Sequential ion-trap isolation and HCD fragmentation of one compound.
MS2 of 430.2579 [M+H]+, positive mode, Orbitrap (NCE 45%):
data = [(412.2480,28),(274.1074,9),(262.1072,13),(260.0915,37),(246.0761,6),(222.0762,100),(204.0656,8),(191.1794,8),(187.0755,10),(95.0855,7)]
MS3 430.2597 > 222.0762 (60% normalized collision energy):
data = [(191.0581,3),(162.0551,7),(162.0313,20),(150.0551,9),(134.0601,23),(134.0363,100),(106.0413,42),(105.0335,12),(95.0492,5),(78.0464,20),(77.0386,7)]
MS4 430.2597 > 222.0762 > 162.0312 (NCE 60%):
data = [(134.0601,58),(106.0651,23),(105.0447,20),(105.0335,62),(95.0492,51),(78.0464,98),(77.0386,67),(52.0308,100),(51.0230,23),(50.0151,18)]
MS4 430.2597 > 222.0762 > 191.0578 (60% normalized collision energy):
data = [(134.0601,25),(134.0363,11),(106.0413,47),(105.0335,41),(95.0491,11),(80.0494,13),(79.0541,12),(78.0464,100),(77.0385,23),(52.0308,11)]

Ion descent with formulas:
C25H36NO5+ -(C14H24O)-> C11H12NO4+ -(C2H6NO)-> C9H6O3+
C25H36NO5+ -(C14H24O)-> C11H12NO4+ -(CH3O)-> C10H9NO3+
{"formula": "C25H35NO5", "name": "Stachybotramide", "smiles": "CC1CCC2C(C)(C)C(O)CCC2(C)C12Cc1c(O)cc3c(c1O2)CN(CCO)C3=O"}
